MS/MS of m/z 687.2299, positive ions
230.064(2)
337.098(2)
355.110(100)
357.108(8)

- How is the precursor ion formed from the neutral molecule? [2M+Na]+
- Formula: C17H20N2O3S
- Instrument: Bruker timsTOF Pro 2
- Which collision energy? stepped 20/40/60 eV
- CCS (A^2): 262.2
